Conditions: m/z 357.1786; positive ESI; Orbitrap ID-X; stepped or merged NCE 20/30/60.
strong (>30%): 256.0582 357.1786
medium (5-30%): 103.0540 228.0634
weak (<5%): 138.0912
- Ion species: [M+Na]+
- Candidate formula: C18H26N2O4
- Calculated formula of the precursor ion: C18H26N2NaO4+
- Interpreted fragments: 256.0582 C12H11NNaO4+, 228.0634 C11H11NNaO3+, 138.0912 C8H12NO+
- Degrees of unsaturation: 7
- Name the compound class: Carboxylic acids and derivatives / Amino acids, peptides, and analogues
- What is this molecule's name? proglumide
- Give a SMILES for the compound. CCCN(CCC)C(=O)C(CCC(=O)O)NC(=O)c1ccccc1
